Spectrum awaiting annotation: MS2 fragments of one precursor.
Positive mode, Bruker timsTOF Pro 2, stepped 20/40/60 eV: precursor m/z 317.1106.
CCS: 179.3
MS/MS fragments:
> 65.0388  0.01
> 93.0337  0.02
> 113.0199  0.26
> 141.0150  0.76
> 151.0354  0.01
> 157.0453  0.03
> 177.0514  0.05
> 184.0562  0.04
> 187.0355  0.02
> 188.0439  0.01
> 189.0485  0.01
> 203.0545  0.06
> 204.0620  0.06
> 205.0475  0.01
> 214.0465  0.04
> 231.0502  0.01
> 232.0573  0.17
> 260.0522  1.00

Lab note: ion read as [M+H]+, so M = 317.1106 - 1.0073 = 316.1033 Da.
Elemental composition C17H14F2N2O2 (+3.1 ppm, RDBE 11), picked from 60 formulas within 10 ppm.
Peak-by-peak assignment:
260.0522 C14H8F2NO2+, loss of C3H7N
232.0573 C13H8F2NO+, loss of C4H7NO
214.0465 C13H6F2N+, loss of C4H9NO2
204.0620 C12H8F2N+, loss of C5H7NO2
203.0545 C12H7F2N+, loss of C5H8NO2
141.0150 C7H3F2O+, loss of C10H12N2O
113.0199 C6H3F2+, loss of C11H12N2O2
Bond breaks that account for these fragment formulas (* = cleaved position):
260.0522 *C(=O)c1cccc(NC(=O)c2cc(F)cc(F)c2)c1
232.0573 *c1cccc(NC(=O)c2cc(F)cc(F)c2)c1
141.0150 *C(=O)c1cc(F)cc(F)c1
113.0199 *c1cc(F)cc(F)c1
This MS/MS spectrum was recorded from c1c(F)cc(C(=O)Nc2cccc(C(=O)NC3CC3)c2)cc1F, which has the formula C17H14F2N2O2.
